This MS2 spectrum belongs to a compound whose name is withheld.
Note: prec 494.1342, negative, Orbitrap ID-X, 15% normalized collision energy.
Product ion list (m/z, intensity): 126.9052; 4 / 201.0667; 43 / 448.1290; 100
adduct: [M+HCOO]-
neutral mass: 449.1363
precursor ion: C23H20F4N3O5-
fragments: 448.1290 C22H18F4N3O3-, 201.0667 C11H9N2O2-
formula: C22H19F4N3O3
groups: amide, methoxy, benzene ring, trifluoromethyl, aryl fluoride
smiles: COc1ccc(-c2ccc(=O)n(CCCC(=O)Nc3ccc(F)c(C(F)(F)F)c3)n2)cc1
